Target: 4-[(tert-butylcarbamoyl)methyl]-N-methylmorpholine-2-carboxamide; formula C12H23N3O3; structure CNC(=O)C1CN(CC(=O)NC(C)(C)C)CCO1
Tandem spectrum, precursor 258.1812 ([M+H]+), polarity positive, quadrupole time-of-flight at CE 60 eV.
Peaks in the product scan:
[(98.061 100), (86.061 28), (114.056 14), (96.045 13), (157.097 7), (100.076 5), (70.029 4), (70.066 3), (85.052 2), (68.050 2), (80.050 2)]
Ion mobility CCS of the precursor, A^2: 165.2
